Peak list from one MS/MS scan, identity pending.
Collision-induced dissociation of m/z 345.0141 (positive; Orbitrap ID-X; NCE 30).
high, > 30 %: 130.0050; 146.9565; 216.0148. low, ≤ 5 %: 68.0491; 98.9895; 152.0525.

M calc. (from [M+H]+): 345.0141 - 1.0073 = 344.0068 Da
Within 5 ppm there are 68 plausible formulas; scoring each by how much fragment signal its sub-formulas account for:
C10H14ClFN2O4S2 +0.2 ppm, 100%
C9H14FN2O5PS2 +0.7 ppm, 100%
C8H10F2N4O5S2 +2.2 ppm, 100%
C13H13ClN2O3S2 +3.5 ppm, 100%
Coverage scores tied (C13H13ClN2O3S2, C8H10F2N4O5S2); formula set to C13H13ClN2O3S2 (+3.5 ppm, RDBE 8).
Assigned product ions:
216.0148 C8H10NO2S2+, loss of C5H4ClNO
146.9565 C4H3O2S2+, loss of C9H11ClN2O
130.0050 C5H5ClNO+, loss of C8H9NO2S2
68.0491 C4H6N+, loss of C9H8ClNO3S2
Match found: C13H13ClN2O3S2 / O=S(=O)(c1cccs1)N1CCC(Oc2ccncc2Cl)C1
